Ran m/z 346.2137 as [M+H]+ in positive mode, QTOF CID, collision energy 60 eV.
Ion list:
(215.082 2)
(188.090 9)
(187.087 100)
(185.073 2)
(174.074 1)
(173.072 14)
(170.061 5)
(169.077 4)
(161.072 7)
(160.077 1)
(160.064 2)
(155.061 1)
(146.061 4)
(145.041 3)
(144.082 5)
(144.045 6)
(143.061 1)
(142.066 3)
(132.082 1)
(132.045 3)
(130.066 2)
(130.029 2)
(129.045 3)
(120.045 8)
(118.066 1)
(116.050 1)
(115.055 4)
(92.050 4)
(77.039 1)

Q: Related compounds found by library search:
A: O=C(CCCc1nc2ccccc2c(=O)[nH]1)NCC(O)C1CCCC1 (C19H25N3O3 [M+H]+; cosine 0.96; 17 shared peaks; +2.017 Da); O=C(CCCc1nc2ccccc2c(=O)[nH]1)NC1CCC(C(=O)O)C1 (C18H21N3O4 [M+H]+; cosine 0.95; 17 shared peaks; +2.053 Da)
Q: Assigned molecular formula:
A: C19H27N3O3
Q: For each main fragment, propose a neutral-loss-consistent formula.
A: 187.087 C11H11N2O+; 173.072 C10H9N2O+; 170.061 C11H8NO+; 161.072 C9H9N2O+; 144.045 C9H6NO+
Q: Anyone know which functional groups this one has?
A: amide, alcohol, benzene ring, pyrimidine
Q: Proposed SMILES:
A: CCC(C)C(C)(O)CNC(=O)CCCc1nc2ccccc2c(=O)[nH]1
